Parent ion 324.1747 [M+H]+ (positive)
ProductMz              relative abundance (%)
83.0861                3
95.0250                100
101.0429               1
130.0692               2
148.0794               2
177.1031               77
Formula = C16H25N3O2S
Precursor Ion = C16H26N3O2S+
Groups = amide; pyrazole
Name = 4-[1-(cyclopentylmethyl)-1H-pyrazole-4-carbonyl]-6-methyl-1lambda4,4-thiazepan-1-one
Smiles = CC1CN(C(=O)c2cnn(CC3CCCC3)c2)CCS(=O)C1
Instrument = Bruker timsTOF Pro 2
Collision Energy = 40 eV
Ccs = 179.4
